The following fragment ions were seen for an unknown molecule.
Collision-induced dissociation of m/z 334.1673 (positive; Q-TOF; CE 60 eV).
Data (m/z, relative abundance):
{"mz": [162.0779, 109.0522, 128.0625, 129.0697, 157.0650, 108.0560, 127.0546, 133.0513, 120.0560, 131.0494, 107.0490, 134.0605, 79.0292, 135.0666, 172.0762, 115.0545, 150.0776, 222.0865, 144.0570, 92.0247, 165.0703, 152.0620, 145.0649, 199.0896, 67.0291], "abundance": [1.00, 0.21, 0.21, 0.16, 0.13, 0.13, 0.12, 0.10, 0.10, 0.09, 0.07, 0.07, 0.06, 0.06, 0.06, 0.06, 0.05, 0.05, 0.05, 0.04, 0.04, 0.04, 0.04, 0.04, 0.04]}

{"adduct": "[M+H]+", "formula": "C19H19N5O", "smiles": "Cc1cc(N2CCCC3(C=Cc4ccccc4O3)C2)n2ncnc2n1", "name": "1'-{5-methyl-[1,2,4]triazolo[1,5-a]pyrimidin-7-yl}spiro[chromene-2,3'-piperidine]"}
